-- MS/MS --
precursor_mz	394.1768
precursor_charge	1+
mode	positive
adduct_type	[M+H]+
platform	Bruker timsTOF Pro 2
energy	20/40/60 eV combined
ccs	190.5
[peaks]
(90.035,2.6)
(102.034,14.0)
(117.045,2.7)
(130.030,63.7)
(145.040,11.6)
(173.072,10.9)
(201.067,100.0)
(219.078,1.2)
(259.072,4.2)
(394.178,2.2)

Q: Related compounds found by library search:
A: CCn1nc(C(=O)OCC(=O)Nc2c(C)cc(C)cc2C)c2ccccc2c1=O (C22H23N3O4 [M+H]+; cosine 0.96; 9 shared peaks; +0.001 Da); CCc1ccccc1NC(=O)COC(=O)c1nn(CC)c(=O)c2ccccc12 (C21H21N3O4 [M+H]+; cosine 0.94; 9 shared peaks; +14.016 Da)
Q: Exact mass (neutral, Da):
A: 393.1689
Q: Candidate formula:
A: C22H23N3O4
Q: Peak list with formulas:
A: 201.067 C11H9N2O2+; 173.072 C10H9N2O+; 145.040 C8H5N2O+; 130.030 C8H4NO+; 102.034 C7H4N+
Q: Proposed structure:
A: CCc1cccc(C)c1NC(=O)COC(=O)c1nn(CC)c(=O)c2ccccc12
